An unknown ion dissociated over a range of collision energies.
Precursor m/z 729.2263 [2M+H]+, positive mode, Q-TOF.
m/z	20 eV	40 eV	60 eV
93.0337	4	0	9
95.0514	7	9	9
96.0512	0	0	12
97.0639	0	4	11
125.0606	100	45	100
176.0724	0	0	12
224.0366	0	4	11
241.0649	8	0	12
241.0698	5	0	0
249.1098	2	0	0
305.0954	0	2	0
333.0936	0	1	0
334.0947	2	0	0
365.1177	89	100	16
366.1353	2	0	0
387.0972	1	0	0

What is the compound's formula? C17H20N2O5S. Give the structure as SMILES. O(C)CC(NS(=O)(=O)c1ccc2c(c1)CCCC(=O)N2)c1ccco1.
